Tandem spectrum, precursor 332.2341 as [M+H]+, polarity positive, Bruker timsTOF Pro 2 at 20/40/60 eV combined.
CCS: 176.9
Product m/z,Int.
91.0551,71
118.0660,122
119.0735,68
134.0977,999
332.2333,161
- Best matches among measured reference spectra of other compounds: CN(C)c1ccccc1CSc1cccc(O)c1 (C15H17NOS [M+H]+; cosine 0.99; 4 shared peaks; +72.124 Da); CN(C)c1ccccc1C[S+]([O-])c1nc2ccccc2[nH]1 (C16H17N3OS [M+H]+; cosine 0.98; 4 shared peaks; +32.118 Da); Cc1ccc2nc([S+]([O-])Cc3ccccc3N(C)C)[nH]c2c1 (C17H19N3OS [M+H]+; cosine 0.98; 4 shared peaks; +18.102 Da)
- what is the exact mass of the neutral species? 331.2260
- Empirical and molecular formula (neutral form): C19H29N3O2
- Which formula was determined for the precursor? C19H30N3O2+
- Interpreted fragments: 134.0977 C9H12N+; 119.0735 C8H9N+; 118.0660 C8H8N+; 91.0551 C7H7+
- Which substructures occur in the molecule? amide; methoxy; tertiary amine; aniline nitrogen; benzene ring; pyrrolidine
- Proposed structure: COC1CC(C(=O)N2CCCC2)N(Cc2ccccc2N(C)C)C1
